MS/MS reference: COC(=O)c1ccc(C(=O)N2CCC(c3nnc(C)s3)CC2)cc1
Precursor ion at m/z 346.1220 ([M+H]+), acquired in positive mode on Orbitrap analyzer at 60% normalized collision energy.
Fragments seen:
75.023	28	C6H3+
79.054	26	C6H7+
82.065	27	C5H8N+
93.033	20	C6H5O+
95.049	51	C6H7O+
103.017	253	C7H3O+
105.044	22
111.044	63
119.085	46
120.020	54
121.039	30
125.059	32
135.044	396	C8H7O2+
153.054	113
163.039	999	C9H7O3+
163.051	266
